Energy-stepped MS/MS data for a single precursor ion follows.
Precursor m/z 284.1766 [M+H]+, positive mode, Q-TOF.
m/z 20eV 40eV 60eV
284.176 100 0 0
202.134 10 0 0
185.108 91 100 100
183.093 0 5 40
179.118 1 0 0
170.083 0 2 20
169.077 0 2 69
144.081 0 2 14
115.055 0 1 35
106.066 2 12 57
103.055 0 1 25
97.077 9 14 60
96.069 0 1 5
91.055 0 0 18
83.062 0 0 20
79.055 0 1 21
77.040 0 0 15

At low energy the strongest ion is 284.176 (C17H22N3O+), but at high energy 185.108 (C12H13N2+) outgrows it.
1. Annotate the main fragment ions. 185.108 C12H13N2+; 183.093 C12H11N2+; 169.077 C11H9N2+; 144.081 C10H10N+; 106.066 C7H8N+; 103.055 C8H7+; 97.077 C5H9N2+; 91.055 C7H7+
2. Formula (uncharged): C17H21N3O
3. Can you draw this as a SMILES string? Cn1ccnc1CC(NC(=O)C1CCC1)c1ccccc1
4. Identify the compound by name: N-[2-(1-methyl-1H-imidazol-2-yl)-1-phenylethyl]cyclobutanecarboxamide
